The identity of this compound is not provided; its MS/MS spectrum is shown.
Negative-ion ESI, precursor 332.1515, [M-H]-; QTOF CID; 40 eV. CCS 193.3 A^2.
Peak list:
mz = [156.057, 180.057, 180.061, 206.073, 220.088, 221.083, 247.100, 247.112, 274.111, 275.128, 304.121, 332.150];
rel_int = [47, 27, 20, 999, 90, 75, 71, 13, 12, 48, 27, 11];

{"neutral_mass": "333.1590", "fragments": "221.083 C13H9N4-, 220.088 C14H10N3-, 206.073 C13H8N3-", "formula": "C19H19N5O", "rdbe": "13", "groups": "amide; aniline nitrogen; nitrile; benzene ring; pyridine; pyrrolidine; imidazole", "smiles": "CNC(=O)C1CCCN1c1cc(C)c(C#N)c2nc3ccccc3n12"}
